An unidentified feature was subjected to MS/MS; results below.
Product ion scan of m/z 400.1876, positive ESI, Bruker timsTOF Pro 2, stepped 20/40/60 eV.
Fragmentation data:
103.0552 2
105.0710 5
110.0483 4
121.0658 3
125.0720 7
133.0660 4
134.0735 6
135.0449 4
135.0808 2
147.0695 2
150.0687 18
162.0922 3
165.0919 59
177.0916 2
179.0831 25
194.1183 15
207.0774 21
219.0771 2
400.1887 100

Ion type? [M+H]+. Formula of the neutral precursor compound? C21H25N3O5. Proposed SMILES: COc1ccc(NC(=O)C2CC(=O)N(CCc3ccc(OC)c(OC)c3)C2)cn1.
